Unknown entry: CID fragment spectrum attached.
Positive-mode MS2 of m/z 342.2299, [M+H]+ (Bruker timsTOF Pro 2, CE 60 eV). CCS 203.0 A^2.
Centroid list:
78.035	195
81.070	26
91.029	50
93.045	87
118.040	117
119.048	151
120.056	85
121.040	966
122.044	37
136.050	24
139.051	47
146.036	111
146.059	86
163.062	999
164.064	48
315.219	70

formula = C19H27N5O
smiles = CCC(C)(C)C1CCC(NC(=O)c2ccnc(-n3cncn3)c2)CC1
